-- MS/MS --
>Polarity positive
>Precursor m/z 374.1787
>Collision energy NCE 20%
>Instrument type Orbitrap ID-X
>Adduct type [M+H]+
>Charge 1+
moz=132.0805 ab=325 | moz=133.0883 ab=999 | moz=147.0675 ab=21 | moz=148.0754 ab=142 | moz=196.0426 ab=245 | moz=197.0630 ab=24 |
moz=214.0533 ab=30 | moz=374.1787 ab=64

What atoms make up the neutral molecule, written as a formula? C21H27NO3S. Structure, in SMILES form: C(C)(C)c1cc(S(=O)(=O)N2CCCc3ccccc32)c(OCC)cc1C.
